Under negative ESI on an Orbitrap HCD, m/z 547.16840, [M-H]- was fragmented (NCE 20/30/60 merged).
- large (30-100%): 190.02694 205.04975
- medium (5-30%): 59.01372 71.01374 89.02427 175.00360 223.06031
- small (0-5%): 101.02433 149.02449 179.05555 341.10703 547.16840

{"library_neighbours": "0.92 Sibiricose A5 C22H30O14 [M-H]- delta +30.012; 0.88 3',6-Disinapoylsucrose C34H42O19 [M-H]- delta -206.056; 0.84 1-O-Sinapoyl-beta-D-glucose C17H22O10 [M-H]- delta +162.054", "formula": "C23H32O15", "diagnostic_ions": "59.01372 = acetate or sugar cross-ring ion", "class": "Cinnamic acids and derivatives / Hydroxycinnamic acids and derivatives", "smiles": "COc1cc(C=CC(=O)OC2C(O)C(CO)OC2(CO)OC2OC(CO)C(O)C(O)C2O)cc(OC)c1O", "name": "Sibiricose A6", "main_family": "Polygalaceae"}
